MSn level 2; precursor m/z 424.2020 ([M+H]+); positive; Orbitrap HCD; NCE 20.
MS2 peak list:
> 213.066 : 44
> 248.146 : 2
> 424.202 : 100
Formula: C27H25N3O2
Rdbe: 17
Smiles: N(CCC(c1ccccc1)c1ccccc1)C(=O)Cn1cnc(-c2ccccc2)cc1=O
